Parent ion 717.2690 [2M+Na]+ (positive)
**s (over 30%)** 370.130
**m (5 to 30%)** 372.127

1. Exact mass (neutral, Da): 347.1401
2. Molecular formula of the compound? C18H22ClN3O2
3. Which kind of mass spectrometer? Bruker timsTOF Pro 2
4. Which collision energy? 20/40/60 eV combined
5. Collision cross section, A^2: 264.7
